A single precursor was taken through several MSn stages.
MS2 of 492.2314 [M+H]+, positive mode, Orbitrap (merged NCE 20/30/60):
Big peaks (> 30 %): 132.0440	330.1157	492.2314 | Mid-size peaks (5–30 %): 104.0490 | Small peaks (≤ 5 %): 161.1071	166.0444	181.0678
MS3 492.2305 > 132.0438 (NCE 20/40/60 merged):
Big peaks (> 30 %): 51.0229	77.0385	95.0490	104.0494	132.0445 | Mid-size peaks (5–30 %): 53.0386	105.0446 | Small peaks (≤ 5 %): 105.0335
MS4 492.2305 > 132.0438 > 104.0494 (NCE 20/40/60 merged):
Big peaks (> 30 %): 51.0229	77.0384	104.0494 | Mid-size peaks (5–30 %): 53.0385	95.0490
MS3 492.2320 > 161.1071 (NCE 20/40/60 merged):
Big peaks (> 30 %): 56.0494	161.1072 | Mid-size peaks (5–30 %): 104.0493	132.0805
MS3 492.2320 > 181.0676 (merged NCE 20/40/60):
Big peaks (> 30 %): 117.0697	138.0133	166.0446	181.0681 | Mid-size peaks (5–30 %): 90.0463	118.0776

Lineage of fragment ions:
C28H34N3O3S+ -(C20H28N2O2S)-> C8H6NO+ -(CO)-> C7H6N+
C28H34N3O3S+ -(C18H21NO3S)-> C10H13N2+
C28H34N3O3S+ -(C18H21N3O2)-> C10H13OS+
1. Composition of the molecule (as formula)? C28H33N3O3S
2. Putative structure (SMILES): CC(C)(C)c1ccc(S(=O)(=O)NCc2ccc(C(=O)N3CCN(c4ccccc4)CC3)cc2)cc1
